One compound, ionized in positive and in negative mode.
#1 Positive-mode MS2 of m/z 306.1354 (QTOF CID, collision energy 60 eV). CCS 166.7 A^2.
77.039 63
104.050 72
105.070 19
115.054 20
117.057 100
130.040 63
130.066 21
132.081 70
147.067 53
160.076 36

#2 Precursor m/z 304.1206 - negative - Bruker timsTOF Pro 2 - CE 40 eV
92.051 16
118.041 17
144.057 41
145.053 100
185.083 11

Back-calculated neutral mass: 305.1281 from 306.1354 as [M+H]+, 305.1279 from 304.1206 as [M-H]-.
Based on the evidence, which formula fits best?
C17H15N5O
Q: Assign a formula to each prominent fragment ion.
from the [M-H]- precursor, 185.083 C10H9N4-; 145.053 C7H5N4-; 144.057 C8H6N3-; 92.051 C6H6N-
Predicted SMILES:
O=C1CC(Nc2ccc3nccnc3n2)CN1c1ccccc1
Proper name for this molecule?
1-phenyl-4-({pyrido[2,3-b]pyrazin-6-yl}amino)pyrrolidin-2-one
